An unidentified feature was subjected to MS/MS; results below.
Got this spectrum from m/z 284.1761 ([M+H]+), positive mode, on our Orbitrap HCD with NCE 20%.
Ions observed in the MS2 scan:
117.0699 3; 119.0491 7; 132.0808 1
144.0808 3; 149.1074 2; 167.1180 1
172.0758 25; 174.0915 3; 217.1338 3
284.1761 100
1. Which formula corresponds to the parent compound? C17H21N3O
2. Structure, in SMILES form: Cc1ccc(-c2nc(CN3CC4CNCC4C3)co2)cc1
